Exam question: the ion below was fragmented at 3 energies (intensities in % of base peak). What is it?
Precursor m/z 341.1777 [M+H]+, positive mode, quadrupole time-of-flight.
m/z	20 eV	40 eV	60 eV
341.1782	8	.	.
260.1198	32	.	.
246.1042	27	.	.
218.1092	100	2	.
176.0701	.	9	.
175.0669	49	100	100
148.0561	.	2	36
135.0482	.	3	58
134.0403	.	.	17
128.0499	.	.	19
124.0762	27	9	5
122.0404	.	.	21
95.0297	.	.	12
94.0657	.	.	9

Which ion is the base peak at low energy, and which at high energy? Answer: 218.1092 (C12H13FN3+) and 175.0669 (C10H8FN2+), respectively.
Fragments: 260.1198 C14H15FN3O+, 246.1042 C13H13FN3O+, 218.1092 C12H13FN3+, 175.0669 C10H8FN2+, 128.0499 C9H6N+, 124.0762 C7H10NO+, 95.0297 C6H4F+
Formula: C19H21FN4O
Smiles: Cn1cccc1C1COCCN1Cc1ccn(-c2ccccc2F)n1
